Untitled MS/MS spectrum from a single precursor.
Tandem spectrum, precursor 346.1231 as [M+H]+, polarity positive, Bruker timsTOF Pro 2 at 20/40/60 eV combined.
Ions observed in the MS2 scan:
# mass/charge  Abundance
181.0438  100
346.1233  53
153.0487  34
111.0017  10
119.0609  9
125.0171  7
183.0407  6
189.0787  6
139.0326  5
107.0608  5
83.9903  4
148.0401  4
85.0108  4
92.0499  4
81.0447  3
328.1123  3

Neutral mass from [M+H]+: 346.1231 - 1.0073 = 345.1158 Da.
Against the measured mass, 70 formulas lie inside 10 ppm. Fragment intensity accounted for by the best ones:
C14H20FN3O4S -0.1 ppm, 98%
C10H19N9OS2 +1.2 ppm, 94%
C17H19N3O3S +3.2 ppm, 97%
C16H21ClFNO4 +4.4 ppm, 80%
The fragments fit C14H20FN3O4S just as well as C17H19N3O3S, but the true formula is C17H19N3O3S (+3.2 ppm, RDBE 10).
Interpreting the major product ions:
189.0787 C11H11NO2+, loss of C6H9N2OS
181.0438 C8H9N2OS+, loss of C9H11NO2
153.0487 C7H9N2S+, loss of C10H11NO3
139.0326 C6H7N2S+, loss of C11H13NO3
125.0171 C5H5N2S+, loss of C12H15NO3
111.0017 C4H3N2S+, loss of C13H17NO3
107.0608 C6H7N2+, loss of C11H13NO3S
Matched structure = 2-[(1-cyclopropyl-1H-imidazol-2-yl)sulfanyl]-N-(3,4-dihydro-2H-1,5-benzodioxepin-7-yl)acetamide, C17H19N3O3S, O=C(CSc1nccn1C1CC1)Nc1ccc2c(c1)OCCCO2
